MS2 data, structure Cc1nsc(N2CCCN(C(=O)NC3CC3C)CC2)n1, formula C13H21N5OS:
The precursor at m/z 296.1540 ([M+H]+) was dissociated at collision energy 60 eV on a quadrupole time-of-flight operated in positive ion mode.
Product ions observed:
#m/z	norm. int.	Annotation
156.0599	19.6	C6H10N3S+
142.0441	38.6	C5H8N3S+
129.0488	16.8
128.0288	100.0	C4H6N3S+
126.0127	19.8	C4H4N3S+
115.0331	44.1
113.0177	38.5	C4H5N2S+
101.0171	74.1	C3H5N2S+
88.0219	53.7
87.0014	55.3	C2H3N2S+
86.0062	42.1
74.0063	57.2
73.0107	15.9
71.9908	19.9
70.0293	43.3	C3H4NO+
69.0448	22.5	C3H5N2+
Ion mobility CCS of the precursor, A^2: 161.4
